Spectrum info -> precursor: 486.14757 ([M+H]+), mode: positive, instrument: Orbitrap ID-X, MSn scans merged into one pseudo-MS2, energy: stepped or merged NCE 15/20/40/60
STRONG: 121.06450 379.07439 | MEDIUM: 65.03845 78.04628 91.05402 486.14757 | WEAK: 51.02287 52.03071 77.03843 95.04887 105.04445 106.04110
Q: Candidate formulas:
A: C14H25ClF5N7O2S (+0.8 ppm), C27H23N3O4S (-1.3 ppm), C20H26ClFN5O4P (+1.6 ppm); 181 CHNOPSFCl formulas within 5 ppm
Q: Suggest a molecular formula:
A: C27H23N3O4S
Q: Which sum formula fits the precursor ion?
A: C27H24N3O4S+
Q: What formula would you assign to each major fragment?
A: 379.07439 C20H15N2O4S+, 121.06450 C8H9O+, 91.05402 C7H7+
Q: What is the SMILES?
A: c1cccc(CNC(=O)CSc2nc3c(oc4ccccc43)c(=O)n2Cc2cccc(OC)c2)c1
